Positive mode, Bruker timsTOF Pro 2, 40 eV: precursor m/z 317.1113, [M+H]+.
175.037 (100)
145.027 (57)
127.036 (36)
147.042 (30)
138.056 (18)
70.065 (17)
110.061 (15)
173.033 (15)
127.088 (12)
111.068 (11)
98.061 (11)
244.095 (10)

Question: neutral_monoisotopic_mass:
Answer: 316.1035
Question: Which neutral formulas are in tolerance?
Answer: C9H21N2O8P (+1.5 ppm), C14H15F3N2O3 (+1.7 ppm), C22H17Cl (+6.8 ppm); 60 CHNOPSFCl formulas within 10 ppm
Question: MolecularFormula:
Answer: C14H15F3N2O3
Question: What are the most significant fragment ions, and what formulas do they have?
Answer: 244.095 C12H13F3NO+, 175.037 C8H6F3O+, 147.042 C7H6F3+, 145.027 C7H4F3+, 127.088 C6H11N2O+, 111.068 C6H9NO+, 98.061 C5H8NO+, 70.065 C4H8N+
Question: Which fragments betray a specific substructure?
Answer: 70.065 = pyrrolinium (proline/pyrrolidine immonium)
Question: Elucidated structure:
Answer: NC(=O)C1CCN(C(=O)COc2ccc(C(F)(F)F)cc2)C1
Question: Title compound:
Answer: 1-{2-[4-(trifluoromethyl)phenoxy]acetyl}pyrrolidine-3-carboxamide
